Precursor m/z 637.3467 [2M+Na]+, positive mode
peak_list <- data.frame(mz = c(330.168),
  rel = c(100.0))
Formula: C17H25NO4
Precursor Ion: C34H50N2NaO8+
Fragments: 330.168 C17H25NNaO4+
Instrument: Bruker timsTOF Pro 2
Collision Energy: 60 eV
Ccs: 261.2
